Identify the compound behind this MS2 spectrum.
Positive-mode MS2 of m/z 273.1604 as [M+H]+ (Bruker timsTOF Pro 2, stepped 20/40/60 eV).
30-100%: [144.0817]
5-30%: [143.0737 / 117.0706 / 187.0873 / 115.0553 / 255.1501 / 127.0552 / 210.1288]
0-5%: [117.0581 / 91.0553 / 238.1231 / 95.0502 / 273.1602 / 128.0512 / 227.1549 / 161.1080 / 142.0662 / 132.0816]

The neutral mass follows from [M+H]+ as 273.1604 - 1.0073 = 272.1531 Da.
13 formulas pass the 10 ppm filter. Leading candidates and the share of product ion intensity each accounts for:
C13H21FN2O3 -1.8 ppm, 12%
C7H22FN6O2P +2.0 ppm, 90%
C16H20N2O2 +2.4 ppm, 98%
C9H17FN8O +8.0 ppm, 90%
Alternative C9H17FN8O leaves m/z 227.1549 unexplained; C16H20N2O2 annotates it as C15H19N2+.
The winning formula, C16H20N2O2, shows a +2.4 ppm deviation and RDBE 8.
Peak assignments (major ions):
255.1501 C16H19N2O+, loss of water (H2O)
187.0873 C11H11N2O+, loss of C5H10O
144.0817 C10H10N+, loss of C6H11NO2
143.0737 C10H9N+, loss of C6H12NO2
115.0553 C9H7+, loss of C7H14N2O2
Structural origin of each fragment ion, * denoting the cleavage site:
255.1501 *C1(C(=O)NCCc2c[nH]c3ccccc23)CCCC1
187.0873 *C(=O)NCCc1c[nH]c2ccccc12
144.0817 *CCc1c[nH]c2ccccc12
143.0737 *CCc1c[nH]c2ccccc12
Match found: C16H20N2O2 / O=C(NCCc1c[nH]c2ccccc12)C1(O)CCCC1
